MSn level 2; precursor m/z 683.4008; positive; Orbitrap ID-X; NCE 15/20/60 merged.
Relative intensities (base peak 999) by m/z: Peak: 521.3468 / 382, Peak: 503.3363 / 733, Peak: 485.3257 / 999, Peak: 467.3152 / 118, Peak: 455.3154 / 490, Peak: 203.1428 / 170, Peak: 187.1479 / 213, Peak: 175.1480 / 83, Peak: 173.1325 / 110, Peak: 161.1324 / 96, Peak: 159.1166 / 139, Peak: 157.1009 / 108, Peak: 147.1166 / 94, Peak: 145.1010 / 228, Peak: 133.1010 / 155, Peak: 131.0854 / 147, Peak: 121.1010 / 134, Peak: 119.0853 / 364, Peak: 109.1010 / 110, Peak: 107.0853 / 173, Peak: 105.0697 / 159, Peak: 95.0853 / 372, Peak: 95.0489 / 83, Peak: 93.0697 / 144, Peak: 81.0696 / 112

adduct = [M+H]+
neutral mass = 682.3928
precursor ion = C36H59O12+
fragments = 503.3363 C30H47O6+, 485.3257 C30H45O5+, 455.3154 C29H43O4+
neutral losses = C6H12O6 (a hexose) to 503.3363
formula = C36H58O12
rdbe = 8
class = Steroids and steroid derivatives
groups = carboxylic acid, alcohol, glycoside
smiles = CC1(C)CCC2(C(=O)O)C(O)CC3(C)C(=CCC4C5(C)CC(O)C(OC6OC(CO)C(O)C(O)C6O)C(CO)(CO)C5CCC43C)C2C1
